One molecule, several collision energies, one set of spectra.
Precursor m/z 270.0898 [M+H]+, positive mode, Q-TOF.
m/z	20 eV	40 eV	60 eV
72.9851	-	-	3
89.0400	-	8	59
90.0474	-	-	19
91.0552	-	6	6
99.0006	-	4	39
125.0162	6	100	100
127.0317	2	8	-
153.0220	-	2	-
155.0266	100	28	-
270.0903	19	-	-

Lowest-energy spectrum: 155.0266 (C8H8ClO+) on top. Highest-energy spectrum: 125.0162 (C7H6Cl+) on top.
Which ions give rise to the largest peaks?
155.0266 C8H8ClO+; 125.0162 C7H6Cl+; 99.0006 C5H4Cl+; 90.0474 C7H6+; 89.0400 C7H5+
Which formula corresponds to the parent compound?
C13H16ClNO3
Can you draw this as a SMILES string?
COc1ccc(Cl)cc1CN1CCCC1C(=O)O
